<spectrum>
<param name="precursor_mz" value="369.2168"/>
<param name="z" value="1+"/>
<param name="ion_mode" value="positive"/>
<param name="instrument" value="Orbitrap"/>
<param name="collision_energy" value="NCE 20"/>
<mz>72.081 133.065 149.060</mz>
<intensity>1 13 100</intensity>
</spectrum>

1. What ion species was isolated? [M+H]+
2. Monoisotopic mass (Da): 368.2100
3. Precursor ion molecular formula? C22H29N2O3+
4. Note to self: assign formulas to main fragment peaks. 149.060 C9H9O2+; 133.065 C9H9O+
5. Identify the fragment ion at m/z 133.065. C9H9O+
6. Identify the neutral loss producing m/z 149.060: C13H20N2O
7. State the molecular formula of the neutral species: C22H28N2O3
8. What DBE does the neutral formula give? 10
9. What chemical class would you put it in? Benzenoids > Benzene and substituted derivatives > Benzoic acids and derivatives
10. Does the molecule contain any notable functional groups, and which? amide, methoxy, benzene ring
11. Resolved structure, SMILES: COc1cccc(C(=O)NN(C(=O)c2cc(C)cc(C)c2)C(C)(C)C)c1C
12. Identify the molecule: Methoxyfenozide
